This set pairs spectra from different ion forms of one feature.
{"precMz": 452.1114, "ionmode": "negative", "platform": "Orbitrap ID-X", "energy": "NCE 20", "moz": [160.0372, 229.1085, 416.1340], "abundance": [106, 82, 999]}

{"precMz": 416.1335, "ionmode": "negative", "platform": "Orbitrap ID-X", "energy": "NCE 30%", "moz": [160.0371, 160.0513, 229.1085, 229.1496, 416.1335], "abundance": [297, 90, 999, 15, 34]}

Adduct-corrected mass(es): 417.1420 from 452.1114 as [M+Cl]-, 417.1408 from 416.1335 as [M-H]-.
Formula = C20H18F3N5O2
Fragments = from the [M+Cl]- precursor, 416.1340 C20H17F3N5O2-; 229.1085 C12H13N4O-; 160.0372 C7H5F3N-
Smiles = O=C(Nc1ccc(C(F)(F)F)cc1)N1CCN(c2ccc(-c3ccco3)nn2)CC1
